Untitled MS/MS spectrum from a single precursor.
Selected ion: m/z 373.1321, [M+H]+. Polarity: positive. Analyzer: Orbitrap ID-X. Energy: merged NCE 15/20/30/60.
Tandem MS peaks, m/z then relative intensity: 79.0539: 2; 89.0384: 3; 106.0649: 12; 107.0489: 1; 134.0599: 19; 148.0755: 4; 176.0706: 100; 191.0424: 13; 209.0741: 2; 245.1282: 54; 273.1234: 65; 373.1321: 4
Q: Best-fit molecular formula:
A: C18H20N4O3S
Q: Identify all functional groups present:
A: amide, benzene ring, pyrrolidine, thiazole
Q: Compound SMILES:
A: CC(=O)NCc1ccc(C(=O)N2CCCC2C(=O)Nc2nccs2)cc1
